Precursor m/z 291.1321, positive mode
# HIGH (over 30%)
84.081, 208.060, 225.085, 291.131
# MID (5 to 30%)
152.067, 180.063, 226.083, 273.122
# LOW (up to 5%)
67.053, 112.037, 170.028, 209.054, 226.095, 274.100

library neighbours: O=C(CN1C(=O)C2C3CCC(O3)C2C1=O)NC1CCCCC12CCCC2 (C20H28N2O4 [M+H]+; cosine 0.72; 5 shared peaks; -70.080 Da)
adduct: [M+H-H2O]+
neutral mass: 308.1348
candidate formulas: C13H19F3N2O3 (+2.0 ppm), C18H22ClFO (+3.5 ppm), C9H18F2N8S (+3.5 ppm); 35 CHNOPSFCl formulas within 10 ppm
formula: C13H19F3N2O3
fragments: 273.122 C13H16F3N2O+; 225.085 C8H12F3N2O2+; 180.063 C7H9F3NO+; 152.067 C6H9F3N+; 84.081 C5H10N+
diagnostic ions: 84.081 = tetrahydropyridinium (piperidine type)
groups: amide, lactam, alcohol, trifluoromethyl
smiles: CC1(O)CC(NC(=O)C2CCCN(CC(F)(F)F)C2=O)C1
name: 2-oxo-N-[(1r,3s)-3-hydroxy-3-methylcyclobutyl]-1-(2,2,2-trifluoroethyl)piperidine-3-carboxamide
instrument: Bruker timsTOF Pro 2
collision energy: 20 eV
ccs: 159.7
